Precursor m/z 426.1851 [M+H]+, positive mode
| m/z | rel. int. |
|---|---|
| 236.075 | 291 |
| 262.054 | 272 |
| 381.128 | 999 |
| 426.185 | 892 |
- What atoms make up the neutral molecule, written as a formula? C23H27N3O3S
- Molecular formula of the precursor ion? C23H28N3O3S+
- Assign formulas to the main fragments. 381.128 C21H21N2O3S+, 262.054 C13H12NO3S+, 236.075 C12H14NO2S+
- Losses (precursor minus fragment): C2H7N (dimethylamine or ethylamine) to 381.128
- Output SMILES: COc1ccc(-c2nc(C)c(C(=O)NCc3ccc(CN(C)C)cc3)s2)cc1OC
- Best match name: 2-(3,4-dimethoxyphenyl)-N-({4-[(dimethylamino)methyl]phenyl}methyl)-4-methyl-1,3-thiazole-5-carboxamide
- MS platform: Bruker timsTOF Pro 2
- Which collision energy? 20 eV
- CCS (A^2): 201.2
